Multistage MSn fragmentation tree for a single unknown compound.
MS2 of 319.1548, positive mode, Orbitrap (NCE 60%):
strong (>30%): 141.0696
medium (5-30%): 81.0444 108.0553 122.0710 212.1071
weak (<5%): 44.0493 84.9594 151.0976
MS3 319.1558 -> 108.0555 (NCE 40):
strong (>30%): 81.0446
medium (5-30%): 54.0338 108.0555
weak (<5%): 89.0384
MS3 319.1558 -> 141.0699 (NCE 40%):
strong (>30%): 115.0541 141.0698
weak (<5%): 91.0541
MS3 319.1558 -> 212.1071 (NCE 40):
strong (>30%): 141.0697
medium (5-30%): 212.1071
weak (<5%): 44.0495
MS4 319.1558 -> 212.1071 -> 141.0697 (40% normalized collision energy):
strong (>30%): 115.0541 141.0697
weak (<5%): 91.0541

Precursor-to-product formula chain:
C19H19N4O+ -(C14H13NO)-> C5H6N3+
C19H19N4O+ -(C8H10N4O)-> C11H9+
C19H19N4O+ -(C5H5N3)-> C14H14NO+ -(C3H5NO)-> C11H9+
{"adduct": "[M+H]+", "formula": "C19H18N4O", "smiles": "O=C(Cc1cccc2ccccc12)NCCn1ccn2nccc12"}
